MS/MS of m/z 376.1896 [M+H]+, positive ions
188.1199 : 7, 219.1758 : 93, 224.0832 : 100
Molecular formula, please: C19H26ClN5O
What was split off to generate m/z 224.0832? C7H12N4
Rings/DBs: 9
Give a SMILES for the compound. c1cc(C2OCCC2NC(C)c2nnnn2C2CCCCC2)ccc1Cl
Instrument: Bruker timsTOF Pro 2
Which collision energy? 20 eV
Collision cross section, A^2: 257.6
